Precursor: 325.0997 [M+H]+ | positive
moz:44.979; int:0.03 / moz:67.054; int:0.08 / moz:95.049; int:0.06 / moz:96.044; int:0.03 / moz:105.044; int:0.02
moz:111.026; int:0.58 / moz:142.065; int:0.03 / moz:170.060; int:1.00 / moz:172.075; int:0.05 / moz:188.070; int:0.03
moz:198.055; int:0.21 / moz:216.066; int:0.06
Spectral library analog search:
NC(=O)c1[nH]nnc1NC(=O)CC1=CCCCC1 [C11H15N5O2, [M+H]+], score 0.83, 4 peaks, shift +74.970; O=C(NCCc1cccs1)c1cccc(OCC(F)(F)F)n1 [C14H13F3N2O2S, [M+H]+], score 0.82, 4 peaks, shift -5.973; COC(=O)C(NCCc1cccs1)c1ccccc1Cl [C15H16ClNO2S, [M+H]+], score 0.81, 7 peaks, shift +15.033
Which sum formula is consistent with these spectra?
C18H16N2O2S
Which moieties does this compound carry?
amide, benzene ring, pyridine, thiophene
Predicted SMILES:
c1cccnc1Oc1cccc(C(=O)NCCc2cccs2)c1
Which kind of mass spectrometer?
Orbitrap ID-X
Collision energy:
NCE 60%
